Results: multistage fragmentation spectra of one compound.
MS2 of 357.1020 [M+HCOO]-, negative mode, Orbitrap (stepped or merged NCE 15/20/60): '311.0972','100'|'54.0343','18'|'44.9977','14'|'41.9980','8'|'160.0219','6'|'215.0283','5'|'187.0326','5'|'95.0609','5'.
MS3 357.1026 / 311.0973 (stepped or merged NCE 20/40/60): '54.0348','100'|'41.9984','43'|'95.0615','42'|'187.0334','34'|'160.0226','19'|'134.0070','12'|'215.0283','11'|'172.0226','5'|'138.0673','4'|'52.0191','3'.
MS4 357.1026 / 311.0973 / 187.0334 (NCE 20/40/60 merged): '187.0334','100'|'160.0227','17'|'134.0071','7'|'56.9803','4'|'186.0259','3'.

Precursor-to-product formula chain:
C17H17N4O3S-, minus CH2O2 gives C16H15N4OS-, minus C6H8N2O gives C10H7N2S-
{"formula": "C16H16N4OS", "smiles": "Cc1cc(C(=O)NCc2cccnc2-c2ccsc2)n(C)n1"}
